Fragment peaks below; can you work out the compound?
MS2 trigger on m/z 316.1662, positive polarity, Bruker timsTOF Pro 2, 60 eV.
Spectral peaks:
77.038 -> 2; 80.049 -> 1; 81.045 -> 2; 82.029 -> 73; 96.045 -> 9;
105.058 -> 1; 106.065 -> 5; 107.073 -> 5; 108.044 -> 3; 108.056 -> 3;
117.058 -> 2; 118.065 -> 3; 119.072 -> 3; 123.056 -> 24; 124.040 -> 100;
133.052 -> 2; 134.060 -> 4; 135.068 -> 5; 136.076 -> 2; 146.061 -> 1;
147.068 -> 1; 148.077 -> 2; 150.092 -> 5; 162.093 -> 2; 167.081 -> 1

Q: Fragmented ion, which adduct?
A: [M+H]+
Q: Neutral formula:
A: C17H21N3O3
Q: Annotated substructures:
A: amide, methoxy, aniline nitrogen, benzene ring, piperazine
Q: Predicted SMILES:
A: COc1cccc(N2CCN(C(=O)c3nc(C)oc3C)CC2)c1
Q: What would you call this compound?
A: 1-(2,5-dimethyl-1,3-oxazole-4-carbonyl)-4-(3-methoxyphenyl)piperazine
